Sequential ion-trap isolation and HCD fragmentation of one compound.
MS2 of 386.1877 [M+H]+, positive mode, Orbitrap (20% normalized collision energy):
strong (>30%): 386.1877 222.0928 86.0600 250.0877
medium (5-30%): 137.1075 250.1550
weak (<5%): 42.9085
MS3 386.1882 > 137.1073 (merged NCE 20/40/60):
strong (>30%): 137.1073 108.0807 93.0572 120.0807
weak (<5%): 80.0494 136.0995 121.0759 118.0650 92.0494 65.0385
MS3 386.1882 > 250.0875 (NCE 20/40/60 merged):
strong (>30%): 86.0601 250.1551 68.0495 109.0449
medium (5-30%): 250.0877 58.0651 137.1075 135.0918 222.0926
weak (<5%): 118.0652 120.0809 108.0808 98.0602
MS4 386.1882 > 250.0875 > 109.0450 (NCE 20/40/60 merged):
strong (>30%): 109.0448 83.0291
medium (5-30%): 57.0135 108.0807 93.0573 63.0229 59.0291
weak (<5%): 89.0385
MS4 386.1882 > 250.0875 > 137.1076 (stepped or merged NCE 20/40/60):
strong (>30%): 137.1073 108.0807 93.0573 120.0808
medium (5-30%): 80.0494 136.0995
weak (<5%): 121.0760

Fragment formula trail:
C21H25FN3O3+ -(C13H12FNO3)-> C8H13N2+
C21H25FN3O3+ -(C8H12N2)-> C13H13FNO3+ -(C6H7NO3)-> C7H6F+
{"formula": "C21H24FN3O3", "smiles": "CCc1cnccc1CNC(=O)C1CC(O)CN1C(=O)Cc1ccccc1F"}
